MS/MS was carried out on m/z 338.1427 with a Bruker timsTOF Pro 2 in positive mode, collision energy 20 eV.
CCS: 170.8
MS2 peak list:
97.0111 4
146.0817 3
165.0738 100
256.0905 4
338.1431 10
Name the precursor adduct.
[M+H]+
Elemental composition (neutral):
C17H23NO4S
Translate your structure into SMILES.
O=C(O)CC1CN(C(=O)C2(c3cccs3)CCCCC2)CCO1
